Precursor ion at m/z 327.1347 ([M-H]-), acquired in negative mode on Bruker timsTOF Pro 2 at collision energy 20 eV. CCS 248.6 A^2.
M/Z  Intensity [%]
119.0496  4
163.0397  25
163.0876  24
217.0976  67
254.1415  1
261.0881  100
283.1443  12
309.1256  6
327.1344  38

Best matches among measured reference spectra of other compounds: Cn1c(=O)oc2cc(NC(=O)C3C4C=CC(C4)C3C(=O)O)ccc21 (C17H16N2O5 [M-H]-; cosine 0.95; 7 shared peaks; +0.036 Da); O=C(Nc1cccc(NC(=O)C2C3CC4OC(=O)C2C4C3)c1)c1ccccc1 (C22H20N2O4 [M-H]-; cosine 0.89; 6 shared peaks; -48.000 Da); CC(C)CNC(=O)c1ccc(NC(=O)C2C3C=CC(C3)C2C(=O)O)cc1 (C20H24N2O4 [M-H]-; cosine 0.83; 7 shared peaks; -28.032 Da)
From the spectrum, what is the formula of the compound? C18H20N2O4
Which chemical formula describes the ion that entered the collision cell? C18H19N2O4-
Major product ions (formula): 261.0881 C13H13N2O4-; 217.0976 C12H13N2O2-; 163.0397 C9H7O3-
Assigned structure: C12C=CC(C1)C(C(=O)O)C2C(=O)Nc1cccc(C(=O)N(C)C)c1
